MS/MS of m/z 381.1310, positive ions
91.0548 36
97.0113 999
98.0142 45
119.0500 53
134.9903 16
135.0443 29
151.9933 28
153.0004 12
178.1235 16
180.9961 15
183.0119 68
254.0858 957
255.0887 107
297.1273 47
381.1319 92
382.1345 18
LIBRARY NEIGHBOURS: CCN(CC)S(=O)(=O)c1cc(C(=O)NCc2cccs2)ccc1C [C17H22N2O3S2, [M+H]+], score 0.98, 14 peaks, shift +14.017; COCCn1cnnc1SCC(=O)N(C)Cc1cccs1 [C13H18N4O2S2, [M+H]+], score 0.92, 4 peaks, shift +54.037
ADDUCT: [M+H]+
FORMULA: C18H24N2O3S2
PRECURSOR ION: C18H25N2O3S2+
FRAGMENTS: 254.0858 C12H16NO3S+, 183.0119 C8H7O3S+, 97.0113 C5H5S+
NAME: 3-(diethylsulfamoyl)-N,4-dimethyl-N-[(thiophen-2-yl)methyl]benzamide
SMILES: C(C)N(CC)S(=O)(=O)c1cc(C(=O)N(C)Cc2cccs2)ccc1C
INSTRUMENT: Bruker timsTOF Pro 2
COLLISION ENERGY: 20/40/60 eV combined
CCS: 189.0
